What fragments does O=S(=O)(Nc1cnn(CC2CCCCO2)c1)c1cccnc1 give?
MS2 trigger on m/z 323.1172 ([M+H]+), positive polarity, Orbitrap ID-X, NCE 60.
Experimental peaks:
81.0695 999 C6H9+
43.0177 839 C2H3O+
96.0553 662 C4H6N3+
79.0539 654 C6H7+
85.0645 588 C5H9O+
144.0111 329 C5H6NO2S+
55.0540 201 C4H7+
69.0444 156 C3H5N2+
